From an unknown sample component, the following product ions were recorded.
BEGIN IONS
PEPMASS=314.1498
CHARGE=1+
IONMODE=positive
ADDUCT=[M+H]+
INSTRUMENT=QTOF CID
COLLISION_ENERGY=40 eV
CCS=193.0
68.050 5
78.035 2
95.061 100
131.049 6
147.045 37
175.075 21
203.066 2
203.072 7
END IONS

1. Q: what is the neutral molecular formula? C17H19N3O3
2. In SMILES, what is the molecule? CCOc1ccc2c(c1)C=C(C(=O)NC(C)c1cn[nH]c1)CO2
